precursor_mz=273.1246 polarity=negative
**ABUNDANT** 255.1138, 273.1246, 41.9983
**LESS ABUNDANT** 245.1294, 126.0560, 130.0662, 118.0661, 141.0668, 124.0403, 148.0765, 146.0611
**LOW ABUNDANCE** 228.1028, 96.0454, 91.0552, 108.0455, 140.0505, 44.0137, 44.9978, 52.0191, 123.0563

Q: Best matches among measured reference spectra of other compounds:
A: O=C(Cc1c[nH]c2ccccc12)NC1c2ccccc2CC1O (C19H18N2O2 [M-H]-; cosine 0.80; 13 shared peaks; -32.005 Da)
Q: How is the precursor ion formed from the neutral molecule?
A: [M-H]-
Q: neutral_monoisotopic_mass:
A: 274.1317
Q: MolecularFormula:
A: C15H18N2O3
Q: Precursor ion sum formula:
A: C15H17N2O3-
Q: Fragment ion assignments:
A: 255.1138 C15H15N2O2-, 245.1294 C14H17N2O2-, 130.0662 C9H8N-, 126.0560 C6H8NO2-, 41.9983 CNO-
Q: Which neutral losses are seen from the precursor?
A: H2O (water) to 255.1138, CO (carbon monoxide) to 245.1294
Q: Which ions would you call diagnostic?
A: 41.9983 = cyanate
Q: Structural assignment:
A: C(=O)(NC1c2ccccc2CC1O)C1CCNC(=O)C1
Q: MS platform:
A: Orbitrap ID-X, MSn scans merged into one pseudo-MS2
Q: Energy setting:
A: merged NCE 20/30/40/60
